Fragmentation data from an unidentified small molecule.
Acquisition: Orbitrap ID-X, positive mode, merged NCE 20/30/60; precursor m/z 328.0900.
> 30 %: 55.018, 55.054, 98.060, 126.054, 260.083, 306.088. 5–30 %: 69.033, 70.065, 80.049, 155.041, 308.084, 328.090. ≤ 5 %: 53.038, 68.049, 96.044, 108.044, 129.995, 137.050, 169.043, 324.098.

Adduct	[M+H]+
Formula	C14H12F3N3O3
Smiles	O=C1CC(c2nc(-c3cc(OC(F)F)ccc3F)no2)CCN1
